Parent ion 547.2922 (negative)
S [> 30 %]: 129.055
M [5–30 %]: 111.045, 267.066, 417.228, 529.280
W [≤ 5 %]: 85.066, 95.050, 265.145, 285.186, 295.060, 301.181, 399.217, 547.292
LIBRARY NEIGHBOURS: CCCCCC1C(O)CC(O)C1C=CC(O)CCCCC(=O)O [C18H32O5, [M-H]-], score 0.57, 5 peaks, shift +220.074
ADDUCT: [M-H]-
FORMULA: C30H44O9
FRAGMENTS: 529.280 C30H41O8-; 417.228 C24H33O6-; 399.217 C24H31O5-; 265.145 C15H21O4-; 129.055 C6H9O3-; 111.045 C6H7O2-; 85.066 C5H9O-
SMILES: CC(CC(=O)CC(C)(O)C1CC(=O)C2(C)C3=C(C(=O)C(O)C12C)C1(C)CCC(O)C(C)(C)C1CC3O)C(=O)O
NAME: 20-Hydroxylganoderic acid G
MAIN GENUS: Ganoderma
INSTRUMENT: Orbitrap ID-X
COLLISION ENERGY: NCE 15/20/30/60 merged
